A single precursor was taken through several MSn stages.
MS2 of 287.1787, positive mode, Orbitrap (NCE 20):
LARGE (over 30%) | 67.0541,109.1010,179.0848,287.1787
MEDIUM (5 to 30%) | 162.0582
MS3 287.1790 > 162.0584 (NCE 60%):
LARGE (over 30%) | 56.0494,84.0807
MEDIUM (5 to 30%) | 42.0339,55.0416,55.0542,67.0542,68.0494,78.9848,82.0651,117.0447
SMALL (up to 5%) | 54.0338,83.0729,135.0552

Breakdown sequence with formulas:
C14H27N2O2S+ -(C8H15N)-> C6H12NO2S+
adduct: [M+H]+
formula: C14H26N2O2S
smiles: CS(=O)(=O)N1CCCC(NC2CCC23CCCC3)C1
